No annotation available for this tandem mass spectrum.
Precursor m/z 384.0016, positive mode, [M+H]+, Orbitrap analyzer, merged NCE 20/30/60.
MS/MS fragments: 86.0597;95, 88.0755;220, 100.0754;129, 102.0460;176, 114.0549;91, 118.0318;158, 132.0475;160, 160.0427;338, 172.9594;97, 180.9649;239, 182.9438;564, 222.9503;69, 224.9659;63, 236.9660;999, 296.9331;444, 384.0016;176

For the [M+H]+ case the neutral comes to 384.0016 - 1.0073 = 382.9943 Da.
Elemental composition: C14H14BrN3O3S, +1.0 ppm, RDBE 9.
The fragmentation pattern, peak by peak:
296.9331 C10H6BrN2O2S+, loss of morpholine (C4H9NO)
160.0427 C6H10NO2S+, loss of C8H5BrN2O
132.0475 C5H10NOS+, loss of C9H5BrN2O2
118.0318 C4H8NOS+, loss of C10H7BrN2O2
100.0754 C5H10NO+, loss of C9H5BrN2O2S; methylene-morpholinium
88.0755 C4H10NO+, loss of C10H5BrN2O2S
86.0597 C4H8NO+, loss of C10H7BrN2O2S
Structural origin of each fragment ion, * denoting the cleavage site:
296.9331 *C(=O)CSc1nnc(-c2cccc(Br)c2)o1
160.0427 *SCC(=O)N1CCOCC1
88.0755 *N1CCOCC1
86.0597 *N1CCOCC1
In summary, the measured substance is O=C(CSc1nnc(-c2cccc(Br)c2)o1)N1CCOCC1, of composition C14H14BrN3O3S.
